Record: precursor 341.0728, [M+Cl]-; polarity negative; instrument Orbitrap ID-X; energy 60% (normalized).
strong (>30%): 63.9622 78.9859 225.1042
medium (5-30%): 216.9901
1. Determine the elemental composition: C15H18N2O3S
2. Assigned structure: CS(=O)(=O)C1CCCN(C(=O)c2ccc3cc[nH]c3c2)C1
